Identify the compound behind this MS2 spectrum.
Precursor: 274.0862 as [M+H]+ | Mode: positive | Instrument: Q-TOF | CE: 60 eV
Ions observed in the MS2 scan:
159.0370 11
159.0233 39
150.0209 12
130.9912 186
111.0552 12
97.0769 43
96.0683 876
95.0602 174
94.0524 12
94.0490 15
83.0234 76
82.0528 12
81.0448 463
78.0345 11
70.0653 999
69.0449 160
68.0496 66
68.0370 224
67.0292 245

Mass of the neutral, [M+H]+ basis: 274.0862 - 1.0073 = 273.0789 Da
Neutral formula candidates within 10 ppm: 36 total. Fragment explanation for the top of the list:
C9H13FN5O2P -0.6 ppm, 100%
C8H9F2N7O2 +1.3 ppm, 95%
C10H15N3O4S +2.2 ppm, 100%
C11H8FN7O +5.4 ppm, 94%
C8H12FN7OS -6.9 ppm, 99%
Tied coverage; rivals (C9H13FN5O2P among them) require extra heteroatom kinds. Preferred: C10H15N3O4S, +2.2 ppm, RDBE 5.
Sub-formulas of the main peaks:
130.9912 C3H3N2O2S+, loss of C7H13NO2
96.0683 C5H8N2+, loss of C5H8NO4S
95.0602 C5H7N2+, loss of C5H9NO4S
81.0448 C4H5N2+, loss of C6H11NO4S
70.0653 C4H8N+, loss of C6H8N2O4S; pyrrolinium (proline/pyrrolidine immonium)
68.0370 C3H4N2+, loss of C7H12NO4S
67.0292 C3H3N2+, loss of C7H13NO4S
Putative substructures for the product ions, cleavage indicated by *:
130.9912 *n1cc(S(*)(=O)=O)cn1
96.0683 *c1cnn(CC)c1
95.0602 *c1cnn(CC)c1
81.0448 *Cn1cc(*)cn1
Compound: 1-[(1-ethyl-1H-pyrazol-4-yl)sulfonyl]pyrrolidine-2-carboxylic acid. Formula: C10H15N3O4S. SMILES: CCn1cc(S(=O)(=O)N2CCCC2C(=O)O)cn1.
Stereochemistry: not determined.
